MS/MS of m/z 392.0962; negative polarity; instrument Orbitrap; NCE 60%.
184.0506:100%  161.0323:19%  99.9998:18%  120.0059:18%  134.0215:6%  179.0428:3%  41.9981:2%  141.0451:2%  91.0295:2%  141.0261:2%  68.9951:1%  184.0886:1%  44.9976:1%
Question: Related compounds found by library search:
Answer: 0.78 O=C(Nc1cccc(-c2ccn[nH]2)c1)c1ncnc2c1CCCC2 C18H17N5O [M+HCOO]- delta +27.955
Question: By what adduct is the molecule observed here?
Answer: [M+HCOO]-
Question: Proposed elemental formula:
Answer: C16H12F3N5O
Question: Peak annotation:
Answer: 184.0506 C10H6N3O-; 161.0323 C6H4F3N2-
Question: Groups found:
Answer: amide; benzene ring; pyrazole; pyrimidine; trifluoromethyl
Question: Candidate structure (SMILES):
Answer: c1c(NC(=O)c2cc(C(F)(F)F)nc(C)n2)cccc1-c1ccn[nH]1
